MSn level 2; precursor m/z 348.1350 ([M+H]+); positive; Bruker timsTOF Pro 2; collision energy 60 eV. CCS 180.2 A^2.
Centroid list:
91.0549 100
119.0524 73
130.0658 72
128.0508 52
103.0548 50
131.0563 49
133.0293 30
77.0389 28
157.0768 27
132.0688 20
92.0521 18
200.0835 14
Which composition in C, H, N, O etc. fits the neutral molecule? C20H17N3O3
SMILES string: Cc1cnn(-c2ccccc2)c1NC(=O)C1Cc2ccccc2C(=O)O1
Identified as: N-(4-methyl-1-phenyl-1H-pyrazol-5-yl)-1-oxo-3,4-dihydro-1H-2-benzopyran-3-carboxamide
